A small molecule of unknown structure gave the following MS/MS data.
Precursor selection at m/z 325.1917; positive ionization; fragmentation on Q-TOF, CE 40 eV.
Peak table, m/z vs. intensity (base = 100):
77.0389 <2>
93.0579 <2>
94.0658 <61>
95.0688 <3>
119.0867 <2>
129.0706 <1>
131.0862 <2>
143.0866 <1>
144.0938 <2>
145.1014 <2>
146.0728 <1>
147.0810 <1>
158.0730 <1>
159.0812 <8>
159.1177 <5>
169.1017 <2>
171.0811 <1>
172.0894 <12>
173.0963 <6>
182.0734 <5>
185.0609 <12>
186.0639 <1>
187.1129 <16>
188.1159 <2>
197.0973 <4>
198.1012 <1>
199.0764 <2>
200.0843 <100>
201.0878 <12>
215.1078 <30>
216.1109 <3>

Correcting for [M+H]+, the parent compound comes out at 325.1917 - 1.0073 = 324.1844 Da.
A 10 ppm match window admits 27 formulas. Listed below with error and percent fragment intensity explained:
C11H26FN6O2P +1.6 ppm, 54%
C20H24N2O2 +2.0 ppm, 89%
C10H22F2N8O2 +3.2 ppm, 51%
C13H21FN8O +6.7 ppm, 43%
Fragment-based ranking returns C20H24N2O2; error = +2.0 ppm, RDBE = 10.
Consistent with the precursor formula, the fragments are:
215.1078 C14H15O2+, loss of C6H10N2
200.0843 C13H12O2+, loss of C7H13N2
187.1129 C13H15O+, loss of C7H10N2O
172.0894 C12H12O+, loss of C8H13N2O
94.0658 C6H8N+, loss of C14H17NO2
Which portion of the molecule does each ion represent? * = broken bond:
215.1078 *C(=O)C1CC12CCOc1cc(C)c(C)cc12
187.1129 *C1CC12CCOc1cc(C)c(C)cc12
94.0658 *CCc1ccc[nH]1
Taken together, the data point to Cc1cc2c(cc1C)C1(CCO2)CC1C(=O)NCCc1ccc[nH]1 (C20H24N2O2).
